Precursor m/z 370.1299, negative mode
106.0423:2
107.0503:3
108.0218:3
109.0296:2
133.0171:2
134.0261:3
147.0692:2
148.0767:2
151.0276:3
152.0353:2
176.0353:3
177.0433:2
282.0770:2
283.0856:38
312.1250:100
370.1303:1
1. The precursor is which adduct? [M-H]-
2. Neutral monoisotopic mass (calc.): 371.1369
3. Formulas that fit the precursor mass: C16H18ClN9 (-0.5 ppm), C20H21NO6 (+0.8 ppm), C14H30NO4PS2 (+4.8 ppm); 80 CHNOPSFCl formulas within 10 ppm
4. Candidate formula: C20H21NO6
5. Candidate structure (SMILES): CCOc1cc(C(=O)NC2COc3ccccc3C2)ccc1OCC(=O)O
6. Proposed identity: 2-{4-[(3,4-dihydro-2H-1-benzopyran-3-yl)carbamoyl]-2-ethoxyphenoxy}acetic acid
7. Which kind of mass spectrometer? Bruker timsTOF Pro 2
8. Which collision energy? 20/40/60 eV combined
9. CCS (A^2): 203.1
